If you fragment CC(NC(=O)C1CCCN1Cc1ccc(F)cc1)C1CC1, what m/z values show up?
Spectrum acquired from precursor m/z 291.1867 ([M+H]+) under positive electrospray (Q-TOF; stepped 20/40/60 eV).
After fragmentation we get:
- low abundance (up to 5%): 223.125 [C12H16FN2O+]
- less abundant (5 to 30%): 83.031
- abundant (over 30%): 109.046 [C7H6F+], 178.104 [C11H13FN+], 291.187 [C17H24FN2O+]
